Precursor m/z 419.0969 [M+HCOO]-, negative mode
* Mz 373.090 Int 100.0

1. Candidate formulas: C9H20Cl2N8O4 (+0.6 ppm), C18H13F3N4O2 (-1.0 ppm), C15H14N6O6 (+3.2 ppm), C13H22ClF2N2O4P (+3.5 ppm); 72 CHNOPSFCl formulas within 5 ppm
2. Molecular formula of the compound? C18H13F3N4O2
3. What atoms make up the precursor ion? C19H14F3N4O4-
4. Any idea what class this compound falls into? Diazines / Pyrimidines and pyrimidine derivatives
5. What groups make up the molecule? amide, aniline nitrogen, benzene ring, pyrimidine, trifluoromethyl
6. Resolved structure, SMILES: NC(=O)c1cccc(-c2cc(Nc3ccc(OC(F)(F)F)cc3)ncn2)c1
7. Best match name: GNF-2
8. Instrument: Orbitrap ID-X
9. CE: NCE 15%
